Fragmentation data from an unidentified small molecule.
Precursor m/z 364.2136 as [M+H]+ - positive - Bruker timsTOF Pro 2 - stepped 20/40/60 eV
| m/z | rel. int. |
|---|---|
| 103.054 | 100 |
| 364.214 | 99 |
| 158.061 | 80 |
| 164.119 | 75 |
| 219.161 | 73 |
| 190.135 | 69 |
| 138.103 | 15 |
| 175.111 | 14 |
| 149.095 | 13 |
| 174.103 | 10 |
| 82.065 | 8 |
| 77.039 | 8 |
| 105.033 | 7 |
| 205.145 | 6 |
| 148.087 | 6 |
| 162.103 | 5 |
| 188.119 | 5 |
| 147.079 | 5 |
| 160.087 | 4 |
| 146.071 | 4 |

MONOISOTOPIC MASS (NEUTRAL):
363.2059
Any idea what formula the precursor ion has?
C21H26N5O+
Composition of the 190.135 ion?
C11H16N3+
Elemental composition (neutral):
C21H25N5O
Total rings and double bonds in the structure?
12
Give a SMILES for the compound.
CC(C)c1ccnc(N2CCN(Cc3ncc(-c4ccccc4)o3)CC2)n1
